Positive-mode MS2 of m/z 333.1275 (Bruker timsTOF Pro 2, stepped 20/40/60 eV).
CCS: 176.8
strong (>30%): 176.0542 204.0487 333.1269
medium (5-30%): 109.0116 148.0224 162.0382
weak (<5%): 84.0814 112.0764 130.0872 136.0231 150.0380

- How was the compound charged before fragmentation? [M+H]+
- Formula: C17H20N2O3S
- What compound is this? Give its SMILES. CC1(C(=O)O)CCN(C(=O)CCCc2nc3ccccc3s2)C1
- Title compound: 1-[4-(1,3-benzothiazol-2-yl)butanoyl]-3-methylpyrrolidine-3-carboxylic acid
